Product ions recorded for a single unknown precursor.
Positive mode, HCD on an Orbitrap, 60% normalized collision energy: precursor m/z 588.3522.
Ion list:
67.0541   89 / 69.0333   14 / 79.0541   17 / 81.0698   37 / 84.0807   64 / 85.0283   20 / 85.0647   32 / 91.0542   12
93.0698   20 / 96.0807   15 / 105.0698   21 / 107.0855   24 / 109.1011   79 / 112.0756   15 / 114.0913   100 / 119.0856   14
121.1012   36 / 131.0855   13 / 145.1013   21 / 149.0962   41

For [M+H]+ the neutral molecule weighs 588.3522 - 1.0073 = 587.3449.
Neutral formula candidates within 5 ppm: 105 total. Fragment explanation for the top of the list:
C28H50ClN5O6 -0.1 ppm, 100%
C27H50N5O7P +0.2 ppm, 100%
C32H44F3N5O2 +0.4 ppm, 100%
C26H46FN7O7 +1.1 ppm, 100%
C33H49NO8 -1.5 ppm, 100%
Tied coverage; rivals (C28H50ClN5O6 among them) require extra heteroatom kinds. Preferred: C33H49NO8, -1.5 ppm, RDBE 10.
Fragment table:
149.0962 C10H13O+, loss of C23H37NO7
114.0913 C6H12NO+, loss of C27H38O7
109.1011 C8H13+, loss of C25H37NO8
84.0807 C5H10N+, loss of C28H40O8; tetrahydropyridinium (piperidine type)
67.0541 C5H7+, loss of C28H43NO8
Which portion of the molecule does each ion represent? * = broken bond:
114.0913 *OC1CC(C)CNC1*
Identified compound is Pseudojervine; C33H49NO8; CC1=C2C(=O)C3C(CC=C4CC(OC5OC(CO)C(O)C(O)C5O)CCC43C)C2CCC12OC1CC(C)CNC1C2C
What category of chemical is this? Lipids and lipid-like molecules / Steroids and steroid derivatives
Exam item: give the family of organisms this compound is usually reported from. Melanthiaceae
